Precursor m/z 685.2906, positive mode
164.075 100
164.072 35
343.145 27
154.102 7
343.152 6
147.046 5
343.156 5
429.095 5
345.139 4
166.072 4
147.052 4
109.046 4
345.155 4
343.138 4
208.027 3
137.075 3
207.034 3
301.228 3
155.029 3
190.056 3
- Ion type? [2M+H]+
- Anyone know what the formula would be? C16H23FN2O3S
- Can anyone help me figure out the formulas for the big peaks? 164.075 C6H14NO2S+, 154.102 C9H13FN+
- Groups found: sulfone; urea; benzene ring; aryl fluoride
- 2D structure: CC(Cc1ccc(F)cc1)NC(=O)NCC1CCS(=O)(=O)CC1
- MS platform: Bruker timsTOF Pro 2
- CE: 40 eV
- Collision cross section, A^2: 247.2
